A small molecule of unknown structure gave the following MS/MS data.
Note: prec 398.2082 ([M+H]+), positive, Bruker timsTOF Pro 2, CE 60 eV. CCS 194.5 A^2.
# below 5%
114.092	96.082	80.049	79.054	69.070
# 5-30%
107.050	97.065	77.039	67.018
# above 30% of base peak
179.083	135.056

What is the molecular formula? C22H27N3O4. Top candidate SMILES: CC1Cc2c(C(=O)N3Cc4ccccc4OC4(CCOCC4)C3)n[nH]c2C(C)O1.
